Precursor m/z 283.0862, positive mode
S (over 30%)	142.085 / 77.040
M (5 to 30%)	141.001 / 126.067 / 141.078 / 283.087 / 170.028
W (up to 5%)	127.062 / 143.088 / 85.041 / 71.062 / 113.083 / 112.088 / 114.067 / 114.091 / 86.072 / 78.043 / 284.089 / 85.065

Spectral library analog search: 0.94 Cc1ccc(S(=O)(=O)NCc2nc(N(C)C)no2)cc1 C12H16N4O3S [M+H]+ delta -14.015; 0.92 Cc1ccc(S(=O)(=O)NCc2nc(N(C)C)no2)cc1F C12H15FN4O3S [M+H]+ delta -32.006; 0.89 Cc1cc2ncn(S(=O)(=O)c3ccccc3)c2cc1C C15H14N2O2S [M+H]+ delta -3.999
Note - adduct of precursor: [M+H]+
Empirical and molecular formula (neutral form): C11H14N4O3S
For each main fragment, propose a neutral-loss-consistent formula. 141.001 C6H5O2S+; 126.067 C5H8N3O+; 77.040 C6H5+
Are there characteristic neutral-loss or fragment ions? 77.040 = phenyl
Report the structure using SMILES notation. CN(C)c1noc(CNS(=O)(=O)c2ccccc2)n1
Instrument: Bruker timsTOF Pro 2
CE: stepped 20/40/60 eV
CCS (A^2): 160.8
